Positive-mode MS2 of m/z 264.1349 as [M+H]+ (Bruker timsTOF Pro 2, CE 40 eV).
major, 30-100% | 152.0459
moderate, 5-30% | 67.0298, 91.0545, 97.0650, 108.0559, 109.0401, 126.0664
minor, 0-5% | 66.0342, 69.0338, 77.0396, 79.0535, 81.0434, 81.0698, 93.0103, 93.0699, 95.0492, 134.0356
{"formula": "C13H17N3O3", "groups": "amide; pyrimidine", "smiles": "C1(C(=O)Nc2cc(C)[nH]c(=O)n2)CCOC1C1CC1"}
